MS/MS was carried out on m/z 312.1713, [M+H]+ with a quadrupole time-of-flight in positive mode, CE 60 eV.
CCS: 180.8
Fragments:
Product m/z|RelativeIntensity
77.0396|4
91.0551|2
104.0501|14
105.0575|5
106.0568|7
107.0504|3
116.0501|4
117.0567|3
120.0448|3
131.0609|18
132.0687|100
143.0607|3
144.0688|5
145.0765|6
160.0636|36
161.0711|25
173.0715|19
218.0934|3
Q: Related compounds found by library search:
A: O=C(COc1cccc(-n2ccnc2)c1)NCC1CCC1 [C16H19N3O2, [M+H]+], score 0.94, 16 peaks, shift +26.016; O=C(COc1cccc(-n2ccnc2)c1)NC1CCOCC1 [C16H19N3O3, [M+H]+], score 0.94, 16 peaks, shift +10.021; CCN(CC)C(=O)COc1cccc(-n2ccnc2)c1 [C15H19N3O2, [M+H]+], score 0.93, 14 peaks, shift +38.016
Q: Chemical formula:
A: C18H21N3O2
Q: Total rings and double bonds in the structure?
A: 10
Q: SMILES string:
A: O=C(COc1cccc(-n2ccnc2)c1)NC(C1CC1)C1CC1
